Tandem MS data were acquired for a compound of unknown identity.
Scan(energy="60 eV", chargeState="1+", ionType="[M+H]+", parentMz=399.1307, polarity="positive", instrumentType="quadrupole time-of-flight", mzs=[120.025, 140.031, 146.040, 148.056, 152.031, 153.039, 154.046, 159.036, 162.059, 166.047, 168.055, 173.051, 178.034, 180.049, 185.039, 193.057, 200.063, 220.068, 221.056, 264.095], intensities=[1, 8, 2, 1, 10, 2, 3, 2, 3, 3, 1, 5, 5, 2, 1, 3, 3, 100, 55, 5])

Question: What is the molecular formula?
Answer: C17H20F2N4O3S
Question: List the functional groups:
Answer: amide; sulfone; tertiary amine; benzene ring; pyrazole; aryl fluoride
Question: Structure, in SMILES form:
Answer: Cc1cc(C(=O)NCCN2CCS(=O)(=O)CC2)nn1-c1c(F)cccc1F
Question: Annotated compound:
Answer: 1-(2,6-difluorophenyl)-N-[2-(1,1-dioxo-1lambda6-thiomorpholin-4-yl)ethyl]-5-methyl-1H-pyrazole-3-carboxamide
